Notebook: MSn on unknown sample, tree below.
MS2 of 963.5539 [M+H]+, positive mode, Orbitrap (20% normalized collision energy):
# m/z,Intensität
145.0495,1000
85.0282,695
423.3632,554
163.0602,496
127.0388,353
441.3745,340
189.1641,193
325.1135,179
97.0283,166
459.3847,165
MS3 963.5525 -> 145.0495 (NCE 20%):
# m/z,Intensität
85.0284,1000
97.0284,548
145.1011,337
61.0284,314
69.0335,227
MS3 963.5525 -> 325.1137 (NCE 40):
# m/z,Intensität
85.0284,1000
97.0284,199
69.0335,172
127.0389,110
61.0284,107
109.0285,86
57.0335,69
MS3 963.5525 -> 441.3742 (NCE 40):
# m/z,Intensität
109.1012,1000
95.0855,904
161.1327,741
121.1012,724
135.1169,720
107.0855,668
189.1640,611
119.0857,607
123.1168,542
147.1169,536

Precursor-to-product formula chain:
C48H83O19+ -(C42H74O15)-> C6H9O4+
C48H83O19+ -(C36H62O9)-> C12H21O10+
formula	C48H82O19
class	Lipids and lipid-like molecules > Steroids and steroid derivatives > Steroidal glycosides
np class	Terpenoids; Triterpenoids; Cucurbitane triterpenoids
smiles	CC(CCC(OC1OC(COC2OC(CO)C(O)C(O)C2O)C(O)C(O)C1O)C(C)(C)O)C1CCC2(C)C3CC=C4C(CCC(OC5OC(CO)C(O)C(O)C5O)C4(C)C)C3(C)C(O)CC12C
name	Mogroside III
main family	Cucurbitaceae
